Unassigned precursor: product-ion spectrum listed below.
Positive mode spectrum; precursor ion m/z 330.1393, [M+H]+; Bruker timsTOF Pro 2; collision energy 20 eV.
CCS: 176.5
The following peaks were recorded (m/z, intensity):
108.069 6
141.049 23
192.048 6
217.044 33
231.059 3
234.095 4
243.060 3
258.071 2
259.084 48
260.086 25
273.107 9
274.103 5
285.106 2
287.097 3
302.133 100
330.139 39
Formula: C16H19N5OS
Smiles: CCCOc1ccccc1-c1nc(-c2cn(CCN)nn2)cs1
Name: 2-{4-[2-(2-propoxyphenyl)-1,3-thiazol-4-yl]-1H-1,2,3-triazol-1-yl}ethan-1-amine
